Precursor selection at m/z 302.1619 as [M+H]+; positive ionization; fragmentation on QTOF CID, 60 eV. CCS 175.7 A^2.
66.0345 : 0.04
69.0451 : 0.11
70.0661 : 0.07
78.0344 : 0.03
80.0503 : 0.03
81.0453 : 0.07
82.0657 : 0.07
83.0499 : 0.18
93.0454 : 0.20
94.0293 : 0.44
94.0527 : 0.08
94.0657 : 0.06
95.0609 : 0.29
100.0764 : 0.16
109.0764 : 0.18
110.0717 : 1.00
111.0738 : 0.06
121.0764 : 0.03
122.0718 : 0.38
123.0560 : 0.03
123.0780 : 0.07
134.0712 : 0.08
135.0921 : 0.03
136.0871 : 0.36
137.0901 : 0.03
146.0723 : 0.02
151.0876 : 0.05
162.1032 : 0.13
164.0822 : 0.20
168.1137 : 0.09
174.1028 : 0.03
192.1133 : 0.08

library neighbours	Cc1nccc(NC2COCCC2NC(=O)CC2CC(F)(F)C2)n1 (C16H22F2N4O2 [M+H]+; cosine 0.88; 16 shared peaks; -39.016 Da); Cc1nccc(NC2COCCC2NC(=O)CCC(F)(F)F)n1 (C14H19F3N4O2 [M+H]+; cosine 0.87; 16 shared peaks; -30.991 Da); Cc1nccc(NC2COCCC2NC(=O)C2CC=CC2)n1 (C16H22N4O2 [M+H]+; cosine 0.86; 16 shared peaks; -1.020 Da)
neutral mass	301.1539
candidate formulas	C12H20FN5O3 (-1.3 ppm), C15H19N5O2 (+2.5 ppm), C10H19F4N5O (+6.8 ppm), C8H24FN7S2 (+9.2 ppm); 22 CHNOPSFCl formulas within 10 ppm
formula	C15H19N5O2
fragments	122.0718 C6H8N3+; 110.0717 C5H8N3+; 94.0293 C5H4NO+
name	N-[(3S,4S)-3-[(2-methylpyrimidin-4-yl)amino]oxan-4-yl]-1H-pyrrole-2-carboxamide
smiles	Cc1nccc(NC2COCCC2NC(=O)c2ccc[nH]2)n1
